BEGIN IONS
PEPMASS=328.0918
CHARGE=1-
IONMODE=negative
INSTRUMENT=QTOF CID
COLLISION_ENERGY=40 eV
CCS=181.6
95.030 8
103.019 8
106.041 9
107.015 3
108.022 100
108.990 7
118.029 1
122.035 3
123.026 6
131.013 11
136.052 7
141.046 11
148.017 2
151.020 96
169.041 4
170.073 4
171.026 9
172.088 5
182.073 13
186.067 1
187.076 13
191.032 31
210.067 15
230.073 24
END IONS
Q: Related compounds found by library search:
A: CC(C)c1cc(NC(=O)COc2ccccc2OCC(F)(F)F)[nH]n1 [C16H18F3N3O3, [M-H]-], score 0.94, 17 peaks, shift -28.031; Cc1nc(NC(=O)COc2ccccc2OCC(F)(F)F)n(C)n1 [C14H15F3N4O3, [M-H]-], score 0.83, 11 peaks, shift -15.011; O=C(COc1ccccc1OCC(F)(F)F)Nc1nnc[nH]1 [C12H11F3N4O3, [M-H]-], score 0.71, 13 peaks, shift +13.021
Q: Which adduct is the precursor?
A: [M-H]-
Q: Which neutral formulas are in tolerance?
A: C14H14F3N3O3 (+1.1 ppm), C20H15N3S (+1.2 ppm), C10H16N7O4P (-3.2 ppm); 63 CHNOPSFCl formulas within 10 ppm
Q: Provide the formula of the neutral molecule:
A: C14H14F3N3O3
Q: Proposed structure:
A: Cc1cc(NC(=O)COc2ccccc2OCC(F)(F)F)[nH]n1
